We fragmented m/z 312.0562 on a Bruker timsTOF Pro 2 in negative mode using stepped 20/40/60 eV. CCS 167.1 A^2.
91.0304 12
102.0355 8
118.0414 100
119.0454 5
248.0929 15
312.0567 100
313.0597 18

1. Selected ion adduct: [M-H]-
2. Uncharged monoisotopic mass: 313.0633
3. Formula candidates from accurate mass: C14H11N5O2S (+0.4 ppm), C10H16FNO7S (+1.0 ppm), C11H15ClF3N3S (+2.4 ppm), C8H16ClN5O4S (+7.4 ppm); 61 CHNOPSFCl formulas within 10 ppm
4. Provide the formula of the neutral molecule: C14H11N5O2S
5. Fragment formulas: 118.0414 C6H4N3-, 102.0355 C7H4N-
6. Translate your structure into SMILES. N#Cc1ccccc1S(=O)(=O)NCc1nnc2ccccn12
